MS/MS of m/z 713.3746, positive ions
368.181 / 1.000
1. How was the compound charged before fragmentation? [2M+Na]+
2. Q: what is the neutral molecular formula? C16H23N7O2
3. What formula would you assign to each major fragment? 368.181 C16H23N7NaO2+
4. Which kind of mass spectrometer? Bruker timsTOF Pro 2
5. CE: stepped 20/40/60 eV
6. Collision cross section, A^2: 268.5
